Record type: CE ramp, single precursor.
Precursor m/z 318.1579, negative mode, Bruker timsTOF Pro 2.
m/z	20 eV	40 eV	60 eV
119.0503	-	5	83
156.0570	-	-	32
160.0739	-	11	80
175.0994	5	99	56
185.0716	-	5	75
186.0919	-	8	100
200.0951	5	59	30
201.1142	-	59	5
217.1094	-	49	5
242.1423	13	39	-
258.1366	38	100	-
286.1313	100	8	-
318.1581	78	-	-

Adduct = [M-H]-
Fragments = 286.1313 C14H16N5O2-; 258.1366 C13H16N5O-; 242.1423 C13H16N5-; 200.0951 C10H10N5-; 175.0994 C9H11N4-; 156.0570 C9H6N3-
Formula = C15H21N5O3
Smiles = O=C(OC)C(C)(C)NC(=O)c1cc(-c2c(C)nn(C)c2C)n[nH]1
